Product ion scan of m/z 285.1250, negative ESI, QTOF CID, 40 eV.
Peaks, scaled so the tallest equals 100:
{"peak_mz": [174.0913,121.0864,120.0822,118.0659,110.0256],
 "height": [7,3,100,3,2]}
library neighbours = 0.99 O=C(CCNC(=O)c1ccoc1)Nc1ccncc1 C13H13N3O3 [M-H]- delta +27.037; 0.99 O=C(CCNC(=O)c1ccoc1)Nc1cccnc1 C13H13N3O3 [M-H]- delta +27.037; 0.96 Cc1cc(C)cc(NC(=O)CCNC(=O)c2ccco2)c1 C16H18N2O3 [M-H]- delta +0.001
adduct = [M-H]-
formula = C16H18N2O3
rdbe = 9
groups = amide; benzene ring; furan
smiles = Cc1ccc(NC(=O)CCNC(=O)c2ccco2)cc1C
